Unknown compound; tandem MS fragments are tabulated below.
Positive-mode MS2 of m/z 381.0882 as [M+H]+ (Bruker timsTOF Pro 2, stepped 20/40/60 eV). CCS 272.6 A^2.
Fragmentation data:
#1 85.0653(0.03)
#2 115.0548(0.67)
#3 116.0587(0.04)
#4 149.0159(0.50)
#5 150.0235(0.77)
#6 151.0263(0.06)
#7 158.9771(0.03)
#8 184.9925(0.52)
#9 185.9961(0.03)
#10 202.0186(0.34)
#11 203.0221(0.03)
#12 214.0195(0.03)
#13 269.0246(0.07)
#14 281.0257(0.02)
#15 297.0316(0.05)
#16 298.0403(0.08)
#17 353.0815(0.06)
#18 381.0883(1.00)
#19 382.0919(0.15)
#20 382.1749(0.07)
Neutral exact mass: 380.0807
Deduce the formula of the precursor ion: C17H19Cl2N4O2+
What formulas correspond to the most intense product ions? 297.0316 C12H11Cl2N4O+, 202.0186 C9H10Cl2N+, 184.9925 C9H7Cl2+, 150.0235 C9H7Cl+, 149.0159 C9H6Cl+, 115.0548 C9H7+, 85.0653 C5H9O+
Which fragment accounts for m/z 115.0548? C9H7+
Proposed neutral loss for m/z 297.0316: C5H8O
Based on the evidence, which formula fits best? C17H18Cl2N4O2
DBE: 10
What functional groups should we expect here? amide, benzene ring, aryl chloride
SMILES: CC1(Cn2cc(C(=O)NC3(c4c(Cl)cccc4Cl)CC3)nn2)COC1
